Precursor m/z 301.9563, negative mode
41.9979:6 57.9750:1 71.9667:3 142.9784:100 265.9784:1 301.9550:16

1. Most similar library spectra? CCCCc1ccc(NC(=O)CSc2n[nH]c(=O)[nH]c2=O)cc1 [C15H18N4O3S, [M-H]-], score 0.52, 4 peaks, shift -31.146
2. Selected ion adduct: [M-H]-
3. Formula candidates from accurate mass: C10H7Cl2N3O2S (-0.1 ppm), C9H7ClN3O3PS (+0.5 ppm), C10H4Cl2F5N (-1.7 ppm), C8H3ClFN5O3S (+2.2 ppm), C6H5ClF3N5S2 (+2.9 ppm); 20 CHNOPSFCl formulas within 5 ppm
4. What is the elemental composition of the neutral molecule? C10H7Cl2N3O2S
5. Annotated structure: O=c1[nH]nc(SCc2cc(Cl)ccc2Cl)c(=O)[nH]1
6. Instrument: Orbitrap ID-X
7. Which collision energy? NCE 20
